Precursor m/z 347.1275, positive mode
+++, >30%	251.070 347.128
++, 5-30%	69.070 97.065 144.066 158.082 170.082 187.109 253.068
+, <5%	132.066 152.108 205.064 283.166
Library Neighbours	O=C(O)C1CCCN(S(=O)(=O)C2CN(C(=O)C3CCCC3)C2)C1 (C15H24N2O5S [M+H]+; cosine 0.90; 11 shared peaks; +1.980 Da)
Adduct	[M+H]+
Formula	C14H22N2O6S
Groups	carboxylic acid; amide; sulfonamide; morpholine
Name	4-[(1-cyclopentanecarbonylazetidin-3-yl)sulfonyl]morpholine-2-carboxylic acid
Smiles	O=C(O)C1CN(S(=O)(=O)C2CN(C(=O)C3CCCC3)C2)CCO1
Instrument	Bruker timsTOF Pro 2
Collision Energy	20 eV
Ccs	177.1
